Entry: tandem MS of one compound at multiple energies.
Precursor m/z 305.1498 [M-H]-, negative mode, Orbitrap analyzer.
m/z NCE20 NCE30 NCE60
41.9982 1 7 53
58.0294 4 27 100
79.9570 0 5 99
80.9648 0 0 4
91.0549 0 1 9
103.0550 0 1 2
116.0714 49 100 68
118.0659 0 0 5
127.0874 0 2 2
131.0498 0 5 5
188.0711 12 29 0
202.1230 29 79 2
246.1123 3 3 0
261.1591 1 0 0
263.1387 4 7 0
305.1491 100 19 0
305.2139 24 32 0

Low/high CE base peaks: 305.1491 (C16H21N2O4-) / 58.0294 (C2H4NO-).
Q: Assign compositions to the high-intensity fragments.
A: 202.1230 C13H16NO-; 188.0711 C11H10NO2-; 116.0714 C5H10NO2-; 58.0294 C2H4NO-; 41.9982 CNO-
Q: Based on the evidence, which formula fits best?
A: C16H22N2O4
Q: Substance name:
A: acetyl-phenylalanylvaline
Q: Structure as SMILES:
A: c1ccccc1CC(NC(C)=O)C(=O)NC(C(=O)O)C(C)C
